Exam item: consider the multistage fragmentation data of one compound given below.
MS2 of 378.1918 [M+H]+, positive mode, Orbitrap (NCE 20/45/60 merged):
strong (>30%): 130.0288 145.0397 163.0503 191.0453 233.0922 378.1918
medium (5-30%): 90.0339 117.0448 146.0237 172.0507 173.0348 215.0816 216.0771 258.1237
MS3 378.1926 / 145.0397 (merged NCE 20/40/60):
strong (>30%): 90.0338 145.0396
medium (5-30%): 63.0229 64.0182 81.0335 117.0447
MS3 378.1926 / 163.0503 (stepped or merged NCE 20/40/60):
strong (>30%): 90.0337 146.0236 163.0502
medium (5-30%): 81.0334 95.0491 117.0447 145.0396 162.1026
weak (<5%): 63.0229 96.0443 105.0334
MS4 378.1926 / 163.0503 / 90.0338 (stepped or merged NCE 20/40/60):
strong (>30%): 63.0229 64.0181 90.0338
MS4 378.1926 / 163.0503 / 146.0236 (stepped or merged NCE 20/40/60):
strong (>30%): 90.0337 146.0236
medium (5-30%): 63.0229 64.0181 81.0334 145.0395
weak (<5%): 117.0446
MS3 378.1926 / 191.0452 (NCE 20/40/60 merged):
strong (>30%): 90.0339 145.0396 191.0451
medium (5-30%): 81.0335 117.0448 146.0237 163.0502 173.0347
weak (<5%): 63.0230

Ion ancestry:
C21H24N5O2+, minus C13H19N3O gives C8H5N2O+
Question: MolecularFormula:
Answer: C21H23N5O2
Question: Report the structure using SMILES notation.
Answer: CC(C)n1nc(C(=O)N2CCN(c3ccccn3)CC2)c2ccccc2c1=O
